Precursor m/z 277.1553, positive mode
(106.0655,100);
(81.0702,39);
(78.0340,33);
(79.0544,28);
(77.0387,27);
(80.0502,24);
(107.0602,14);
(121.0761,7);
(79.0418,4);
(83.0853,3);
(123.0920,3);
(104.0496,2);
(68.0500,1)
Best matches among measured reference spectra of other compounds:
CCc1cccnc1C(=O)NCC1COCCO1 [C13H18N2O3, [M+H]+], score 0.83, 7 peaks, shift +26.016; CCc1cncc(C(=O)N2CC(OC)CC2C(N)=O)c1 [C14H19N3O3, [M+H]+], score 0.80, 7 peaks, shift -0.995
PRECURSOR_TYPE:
[M+H]+
Formula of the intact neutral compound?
C15H20N2O3
Major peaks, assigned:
106.0655 C7H8N+, 81.0702 C6H9+, 79.0544 C6H7+, 78.0340 C5H4N+, 77.0387 C6H5+
Can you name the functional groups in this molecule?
carboxylic acid; amide; pyridine
Structure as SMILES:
CC(NC(=O)C1CCC(C(=O)O)CC1)c1cccnc1
What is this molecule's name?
(1r,4r)-4-{[1-(pyridin-3-yl)ethyl]carbamoyl}cyclohexane-1-carboxylic acid
MS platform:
Bruker timsTOF Pro 2
Energy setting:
60 eV
Collision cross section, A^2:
160.8
